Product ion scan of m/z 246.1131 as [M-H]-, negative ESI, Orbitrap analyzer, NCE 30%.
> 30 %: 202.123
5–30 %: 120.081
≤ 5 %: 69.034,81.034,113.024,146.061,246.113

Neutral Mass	247.1208
Precursor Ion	C14H16NO3-
Neutral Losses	CO2 (carbon dioxide) to 202.123
Formula	C14H17NO3
Rdbe	7
Smiles	Cc1cc(N2CC(C(=O)O)CCC2=O)ccc1C
